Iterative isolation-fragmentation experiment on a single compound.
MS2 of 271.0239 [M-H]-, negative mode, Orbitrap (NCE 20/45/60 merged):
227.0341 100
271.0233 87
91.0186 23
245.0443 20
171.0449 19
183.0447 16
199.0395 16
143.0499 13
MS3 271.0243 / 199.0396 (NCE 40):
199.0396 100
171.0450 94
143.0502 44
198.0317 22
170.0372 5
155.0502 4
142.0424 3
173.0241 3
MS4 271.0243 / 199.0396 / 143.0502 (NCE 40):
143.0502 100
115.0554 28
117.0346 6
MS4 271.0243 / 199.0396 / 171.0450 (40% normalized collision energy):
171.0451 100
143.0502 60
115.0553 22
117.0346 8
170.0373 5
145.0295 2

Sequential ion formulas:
C14H7O6-, minus C2O3 gives C12H7O3-, minus C2O2 gives C10H7O-
C14H7O6-, minus C2O3 gives C12H7O3-, minus CO gives C11H7O2-
Q: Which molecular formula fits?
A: C14H8O6
Q: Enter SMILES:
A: O=C(O)c1cc(O)c2c(=O)c3cc(O)ccc3oc2c1
